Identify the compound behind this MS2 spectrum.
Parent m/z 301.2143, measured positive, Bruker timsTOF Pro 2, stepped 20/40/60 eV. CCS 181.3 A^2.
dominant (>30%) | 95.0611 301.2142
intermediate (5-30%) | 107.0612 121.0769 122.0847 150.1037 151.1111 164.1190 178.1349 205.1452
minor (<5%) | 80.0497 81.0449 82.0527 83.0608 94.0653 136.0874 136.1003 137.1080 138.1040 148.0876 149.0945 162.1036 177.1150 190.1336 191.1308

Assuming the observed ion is [M+H]+, M is 301.2143 - 1.0073 = 300.2070 Da.
Tolerance 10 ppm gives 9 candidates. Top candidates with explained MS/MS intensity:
C13H25FN6O -1.2 ppm, 92%
C16H24N6 +2.6 ppm, 100%
C15H28N2O4 +7.0 ppm, 65%
C13H28N6S -8.6 ppm, 91%
Formula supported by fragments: C16H24N6, +2.6 ppm, RDBE 8.
Here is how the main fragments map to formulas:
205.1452 C11H17N4+, loss of C5H8N2
178.1349 C10H16N3+, loss of C6H9N3
164.1190 C9H14N3+, loss of C7H11N3
151.1111 C8H13N3+, loss of C8H12N3
150.1037 C8H12N3+, loss of C8H13N3
122.0847 C7H10N2+, loss of C9H15N4
121.0769 C7H9N2+, loss of C9H16N4
107.0612 C6H7N2+, loss of C10H18N4
95.0611 C5H7N2+, loss of C11H18N4
The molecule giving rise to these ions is CC(C)c1nccc(N2CCN(Cc3ccnn3C)CC2)n1 (C16H24N6).
